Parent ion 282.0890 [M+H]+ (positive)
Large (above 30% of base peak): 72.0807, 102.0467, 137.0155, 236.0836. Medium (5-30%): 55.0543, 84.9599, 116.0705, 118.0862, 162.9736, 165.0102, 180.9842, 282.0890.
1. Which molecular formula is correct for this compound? C14H16ClNO3
2. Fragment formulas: 236.0836 C13H15ClNO+; 137.0155 C8H6Cl+; 72.0807 C4H10N+
3. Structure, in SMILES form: CC(C)C(NC(=O)C1Cc2ccc(Cl)cc21)C(=O)O
4. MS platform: Orbitrap ID-X
5. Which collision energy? merged NCE 15/20/60
